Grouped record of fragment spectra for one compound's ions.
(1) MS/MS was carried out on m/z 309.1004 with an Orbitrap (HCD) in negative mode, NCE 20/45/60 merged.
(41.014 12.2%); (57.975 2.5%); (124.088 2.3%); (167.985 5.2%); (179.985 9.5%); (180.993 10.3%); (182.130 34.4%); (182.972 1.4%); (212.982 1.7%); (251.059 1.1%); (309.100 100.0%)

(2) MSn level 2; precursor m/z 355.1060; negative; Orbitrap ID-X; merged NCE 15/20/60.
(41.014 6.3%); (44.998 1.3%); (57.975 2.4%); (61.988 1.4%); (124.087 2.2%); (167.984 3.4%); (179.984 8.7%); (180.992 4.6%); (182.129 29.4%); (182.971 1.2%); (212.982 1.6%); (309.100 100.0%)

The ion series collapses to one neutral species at 310.1077 from 309.1004 as [M-H]-, 310.1078 from 355.1060 as [M+HCOO]-.
{"formula": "C11H17F3N4OS", "fragments": "from the [M+HCOO]- precursor, 309.100 C11H16F3N4OS-; 179.984 C4HF3N3S-; 167.984 C3HF3N3S-", "smiles": "CC1(C)CN(CCNc2nc(C(F)(F)F)ns2)CCO1"}
